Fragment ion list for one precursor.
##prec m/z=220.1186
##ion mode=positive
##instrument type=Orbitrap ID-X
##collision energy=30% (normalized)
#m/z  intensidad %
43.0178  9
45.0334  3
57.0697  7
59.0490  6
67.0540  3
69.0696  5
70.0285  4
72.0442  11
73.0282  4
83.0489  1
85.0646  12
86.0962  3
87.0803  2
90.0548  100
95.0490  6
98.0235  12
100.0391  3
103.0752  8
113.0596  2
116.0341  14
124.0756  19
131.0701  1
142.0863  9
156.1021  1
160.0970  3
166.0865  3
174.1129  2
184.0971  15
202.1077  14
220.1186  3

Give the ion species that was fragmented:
[M+H]+
Fragment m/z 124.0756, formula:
C7H10NO+
Key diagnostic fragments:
57.0697 = butyl cation
Composition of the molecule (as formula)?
C9H17NO5
NP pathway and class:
Amino acids and Peptides > Small peptides
Functional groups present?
carboxylic acid, amide, alcohol
Proposed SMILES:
CC(C)(CO)C(O)C(=O)NCCC(=O)O
Any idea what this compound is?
pantothenic acid
